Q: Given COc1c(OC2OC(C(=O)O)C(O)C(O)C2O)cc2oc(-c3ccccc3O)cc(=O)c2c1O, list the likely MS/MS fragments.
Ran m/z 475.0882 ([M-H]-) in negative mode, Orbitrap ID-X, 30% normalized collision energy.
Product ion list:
59.014 73 C2H3O2-
71.014 44 C3H3O2-
75.008 29 C2H3O3-
85.029 151 C4H5O2-
95.014 63 C5H3O2-
99.009 49 C4H3O3-
103.003 23 C3H3O4-
113.024 284 C5H5O3-
117.019 22 C4H5O4-
175.024 34 C6H7O6-
284.031 264 C15H8O6-
299.055 999 C16H11O6-
